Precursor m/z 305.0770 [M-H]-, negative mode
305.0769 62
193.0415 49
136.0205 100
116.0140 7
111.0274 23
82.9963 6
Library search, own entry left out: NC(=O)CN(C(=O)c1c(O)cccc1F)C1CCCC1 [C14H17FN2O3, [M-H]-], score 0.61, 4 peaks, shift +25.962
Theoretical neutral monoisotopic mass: 306.0838
Candidate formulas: C15H15FN2O2S (+1.5 ppm), C14H14N2O6 (-3.0 ppm), C10H11ClN10 (-4.5 ppm); 60 CHNOPSFCl formulas within 10 ppm
Neutral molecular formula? C15H15FN2O2S
Peak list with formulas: 193.0415 C9H6FN2O2-, 136.0205 C7H3FNO-, 116.0140 C7H2NO-, 111.0274 C6H7S-, 82.9963 C4H3S-
Structure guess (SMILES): CCc1ccsc1C(=O)Nc1ccc(F)c(C(=O)NC)c1
Library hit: 3-ethyl-N-[4-fluoro-3-(methylcarbamoyl)phenyl]thiophene-2-carboxamide
MS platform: Bruker timsTOF Pro 2
Energy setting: 20/40/60 eV combined
CCS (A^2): 173.7
